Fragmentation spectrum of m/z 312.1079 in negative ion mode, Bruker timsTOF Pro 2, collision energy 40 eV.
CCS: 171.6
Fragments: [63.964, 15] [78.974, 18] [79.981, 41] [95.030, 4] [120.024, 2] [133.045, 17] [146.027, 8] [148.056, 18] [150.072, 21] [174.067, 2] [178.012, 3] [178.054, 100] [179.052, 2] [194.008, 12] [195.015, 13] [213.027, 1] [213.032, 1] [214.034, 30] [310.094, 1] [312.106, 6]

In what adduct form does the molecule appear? [M-H]-. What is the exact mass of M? 313.1148. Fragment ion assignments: 214.034 C9H9FNO2S-, 178.054 C6H12NO3S-, 79.981 H2NO2S-. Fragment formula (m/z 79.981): H2NO2S-. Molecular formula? C15H20FNO3S. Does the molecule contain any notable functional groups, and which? methoxy, sulfonamide, benzene ring, aryl fluoride. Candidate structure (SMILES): COCC1(S(=O)(=O)NC2CCc3cc(F)ccc32)CCC1.
